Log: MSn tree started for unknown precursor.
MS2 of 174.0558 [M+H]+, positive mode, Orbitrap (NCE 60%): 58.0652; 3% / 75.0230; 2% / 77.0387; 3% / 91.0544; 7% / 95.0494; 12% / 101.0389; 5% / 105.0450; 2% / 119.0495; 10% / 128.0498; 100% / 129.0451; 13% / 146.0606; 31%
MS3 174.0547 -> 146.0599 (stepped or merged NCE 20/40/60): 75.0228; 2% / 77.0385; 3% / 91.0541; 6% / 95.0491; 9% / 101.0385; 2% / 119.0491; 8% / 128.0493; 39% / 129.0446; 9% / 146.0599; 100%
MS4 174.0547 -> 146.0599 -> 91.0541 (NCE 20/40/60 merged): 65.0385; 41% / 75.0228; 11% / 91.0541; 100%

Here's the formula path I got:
C10H8NO2+ -(CO)-> C9H8NO+ -(C2HNO)-> C7H7+
Best-fit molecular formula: C10H7NO2. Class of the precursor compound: Organoheterocyclic compounds > Quinolines and derivatives > Quinoline carboxylic acids. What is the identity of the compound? Quinoline-2-carboxylic acid. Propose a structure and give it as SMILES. O=C(O)c1ccc2ccccc2n1.
